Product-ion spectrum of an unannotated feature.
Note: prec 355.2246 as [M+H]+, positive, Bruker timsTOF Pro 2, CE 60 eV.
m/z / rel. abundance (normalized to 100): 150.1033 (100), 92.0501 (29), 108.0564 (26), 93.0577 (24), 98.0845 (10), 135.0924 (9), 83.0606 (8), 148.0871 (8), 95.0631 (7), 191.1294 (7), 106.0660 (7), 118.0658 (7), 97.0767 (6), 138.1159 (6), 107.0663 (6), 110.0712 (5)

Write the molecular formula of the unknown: C19H26N6O
SMILES: C1CN(Cc2ccccn2)CCN1C1CCCN(c2cnn(C)c2)C1=O
